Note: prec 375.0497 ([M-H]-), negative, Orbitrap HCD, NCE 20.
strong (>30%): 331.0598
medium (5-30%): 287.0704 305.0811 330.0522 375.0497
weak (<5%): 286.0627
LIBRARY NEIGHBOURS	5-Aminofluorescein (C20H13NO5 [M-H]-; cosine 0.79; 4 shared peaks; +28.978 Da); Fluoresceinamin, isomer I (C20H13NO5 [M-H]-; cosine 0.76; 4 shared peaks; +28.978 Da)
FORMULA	C21H12O7
PRECURSOR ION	C21H11O7-
NEUTRAL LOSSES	CO2 (carbon dioxide) to 331.0598
CLASS	1-benzopyrans
SMILES	O=C(O)c1ccc2c(c1)C1(OC2=O)c2ccc(O)cc2Oc2cc(O)ccc21
NAME	6-Carboxyfluorescein
